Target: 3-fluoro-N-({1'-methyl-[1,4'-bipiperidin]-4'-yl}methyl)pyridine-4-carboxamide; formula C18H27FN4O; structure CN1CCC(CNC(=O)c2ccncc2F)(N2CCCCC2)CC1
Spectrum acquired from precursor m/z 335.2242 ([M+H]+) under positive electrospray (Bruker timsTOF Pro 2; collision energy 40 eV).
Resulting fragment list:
82.066 : 7 = C5H8N+, 85.065 : 4, 86.096 : 5 = C5H12N+, 94.066 : 5, 95.073 : 7, 96.024 : 6 = C5H3FN+, 96.082 : 3 = C6H10N+, 108.081 : 5 = C7H10N+, 110.097 : 100 = C7H12N+, 124.020 : 89 = C6H3FNO+, 141.046 : 3 = C6H6FN2O+, 159.092 : 2, 191.098 : 5 = C11H12FN2+, 205.077 : 4 = C11H10FN2O+, 205.115 : 5 = C12H14FN2+, 207.093 : 69 = C11H12FN2O+, 219.094 : 4 = C12H12FN2O+, 233.110 : 4 = C13H14FN2O+, 250.136 : 55 = C13H17FN3O+
CCS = 178.9
